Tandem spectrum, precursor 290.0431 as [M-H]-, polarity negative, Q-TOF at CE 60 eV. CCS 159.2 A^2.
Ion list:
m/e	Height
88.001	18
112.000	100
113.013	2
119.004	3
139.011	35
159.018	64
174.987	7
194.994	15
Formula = C10H9ClF3N5
Precursor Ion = C10H8ClF3N5-
Groups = pyridine; trifluoromethyl; aryl chloride
Smiles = FC(F)(F)c1cnc(NCCc2c[nH]nn2)c(Cl)c1
